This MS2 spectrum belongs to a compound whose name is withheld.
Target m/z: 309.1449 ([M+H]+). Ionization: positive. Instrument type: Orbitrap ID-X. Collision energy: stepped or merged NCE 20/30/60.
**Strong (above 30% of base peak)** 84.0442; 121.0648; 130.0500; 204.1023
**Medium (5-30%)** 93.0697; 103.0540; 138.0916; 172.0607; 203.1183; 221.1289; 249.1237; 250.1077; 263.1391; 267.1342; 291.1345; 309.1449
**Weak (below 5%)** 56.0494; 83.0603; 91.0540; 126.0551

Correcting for [M+H]+, the parent compound comes out at 309.1449 - 1.0073 = 308.1376 Da.
18 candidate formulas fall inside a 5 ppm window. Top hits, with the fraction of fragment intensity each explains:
C15H20N2O5 +1.3 ppm, 100%
C13H22F2N2O2S +2.0 ppm, 80%
C10H21ClN6O3 +4.1 ppm, 70%
C9H21N6O4P +4.7 ppm, 94%
Final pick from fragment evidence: C15H20N2O5, at +1.3 ppm, RDBE 7.
Annotated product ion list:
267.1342 C13H19N2O4+, loss of ketene (C2H2O)
263.1391 C14H19N2O3+, loss of formic acid (or H2O + CO) (CH2O2)
249.1237 C13H17N2O3+, loss of acetic acid (C2H4O2)
221.1289 C12H17N2O2+, loss of C3H4O3
204.1023 C12H14NO2+, loss of C3H7NO3
138.0916 C8H12NO+, loss of C7H9NO4
130.0500 C5H8NO3+, loss of C10H13NO2
121.0648 C8H9O+, loss of C7H12N2O4
84.0442 C4H6NO+, loss of C11H15NO4
Confirmed: CC(=O)NC(CCC(=O)O)C(=O)NCCc1ccc(O)cc1 (C15H20N2O5).
Compound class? 1-hydroxy-2-unsubstituted benzenoids
